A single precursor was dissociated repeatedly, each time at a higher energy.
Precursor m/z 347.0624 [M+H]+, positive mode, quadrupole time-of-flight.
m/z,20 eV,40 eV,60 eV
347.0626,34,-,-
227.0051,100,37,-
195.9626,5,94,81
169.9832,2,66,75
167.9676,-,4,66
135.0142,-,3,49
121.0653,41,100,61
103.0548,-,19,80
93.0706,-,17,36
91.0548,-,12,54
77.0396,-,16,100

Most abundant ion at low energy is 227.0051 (C9H8ClN2OS+); at high energy it is 77.0396 (C6H5+).
FRAGMENTS: 227.0051 C9H8ClN2OS+, 195.9626 C8H3ClNOS+, 169.9832 C7H5ClNS+, 167.9676 C7H3ClNS+, 135.0142 C7H5NS+, 121.0653 C8H9O+, 103.0548 C8H7+, 93.0706 C7H9+
FORMULA: C17H15ClN2O2S
SMILES: CC(c1cccc(O)c1)N(C)C(=O)c1sc2ncccc2c1Cl
